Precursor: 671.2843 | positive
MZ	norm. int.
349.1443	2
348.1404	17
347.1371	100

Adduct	[2M+Na]+
Formula	C19H20N2O3
Fragments	347.1371 C19H20N2NaO3+
Instrument	Bruker timsTOF Pro 2
Collision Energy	20/40/60 eV combined
Ccs	260.4
